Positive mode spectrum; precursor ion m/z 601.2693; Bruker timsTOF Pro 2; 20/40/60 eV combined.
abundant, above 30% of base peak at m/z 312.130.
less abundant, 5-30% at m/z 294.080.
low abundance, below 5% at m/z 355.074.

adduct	[2M+Na]+
formula	C13H18F3N3O
precursor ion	C26H36F6N6NaO2+
groups	amide; piperidine; pyrazole; trifluoromethyl
smiles	Cc1cnn(CC2CCCCN2C(=O)CC(F)(F)F)c1
